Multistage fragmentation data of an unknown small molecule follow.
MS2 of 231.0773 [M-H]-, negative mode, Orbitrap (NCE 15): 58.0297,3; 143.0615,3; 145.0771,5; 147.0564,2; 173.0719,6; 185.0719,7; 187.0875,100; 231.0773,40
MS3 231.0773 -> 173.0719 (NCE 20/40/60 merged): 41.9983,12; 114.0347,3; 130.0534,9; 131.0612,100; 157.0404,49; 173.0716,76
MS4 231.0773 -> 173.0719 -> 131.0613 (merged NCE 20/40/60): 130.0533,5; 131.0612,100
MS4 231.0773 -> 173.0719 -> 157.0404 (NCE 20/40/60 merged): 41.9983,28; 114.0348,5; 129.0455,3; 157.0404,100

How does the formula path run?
C12H11N2O3- -(C2H2O2)-> C10H9N2O- -(C2H2O)-> C8H7N2-
C12H11N2O3- -(C2H2O2)-> C10H9N2O- -(CH4)-> C9H5N2O-
Formula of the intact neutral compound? C12H12N2O3
Candidate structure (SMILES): CC(=O)Nc1cccc2c1ccn2CC(=O)O
